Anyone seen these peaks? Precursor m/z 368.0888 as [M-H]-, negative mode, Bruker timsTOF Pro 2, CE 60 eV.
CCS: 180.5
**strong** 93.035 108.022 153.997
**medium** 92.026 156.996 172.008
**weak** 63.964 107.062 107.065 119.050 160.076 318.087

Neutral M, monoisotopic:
369.0959
Identify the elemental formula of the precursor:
C16H16F2N3O3S-
Which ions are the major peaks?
172.008 C6H6NO3S-, 153.997 C6H4NO2S-, 93.035 C6H5O-
Annotation, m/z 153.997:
C6H4NO2S-
Product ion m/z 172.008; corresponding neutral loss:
C10H10F2N2
Molecular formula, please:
C16H17F2N3O3S
How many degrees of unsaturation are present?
9
Present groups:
sulfonamide, benzene ring, pyridine, pyrrolidine
Propose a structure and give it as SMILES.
O=S(=O)(NC1CCN(c2ccccn2)C1)c1ccccc1OC(F)F
